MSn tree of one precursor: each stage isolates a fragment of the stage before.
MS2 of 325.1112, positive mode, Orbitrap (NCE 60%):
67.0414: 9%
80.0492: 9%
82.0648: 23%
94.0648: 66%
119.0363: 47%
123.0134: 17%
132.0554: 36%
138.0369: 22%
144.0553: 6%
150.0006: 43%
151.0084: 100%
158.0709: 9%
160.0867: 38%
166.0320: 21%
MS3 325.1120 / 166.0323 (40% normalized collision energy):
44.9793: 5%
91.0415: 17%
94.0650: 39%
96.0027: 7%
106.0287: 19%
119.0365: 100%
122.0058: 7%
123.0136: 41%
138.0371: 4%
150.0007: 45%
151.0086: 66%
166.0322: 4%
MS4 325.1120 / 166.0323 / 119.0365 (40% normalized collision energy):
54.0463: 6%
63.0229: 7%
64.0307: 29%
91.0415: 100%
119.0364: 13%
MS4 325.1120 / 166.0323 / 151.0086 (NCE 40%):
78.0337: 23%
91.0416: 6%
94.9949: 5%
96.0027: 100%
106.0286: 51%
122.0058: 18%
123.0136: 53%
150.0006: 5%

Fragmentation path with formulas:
C17H17N4OS+, minus C9H9N3 gives C8H8NOS+, minus CH3S gives C7H5NO+
C17H17N4OS+, minus C9H9N3 gives C8H8NOS+, minus CH3 gives C7H5NOS+
How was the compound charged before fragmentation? [M+H]+
Neutral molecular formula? C17H16N4OS
Annotated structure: CSc1ccccc1NC(=O)c1ccc2nc(C3CC3)cn2n1
Exam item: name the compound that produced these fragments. 2-cyclopropyl-N-[2-(methylsulfanyl)phenyl]imidazo[1,2-b]pyridazine-6-carboxamide
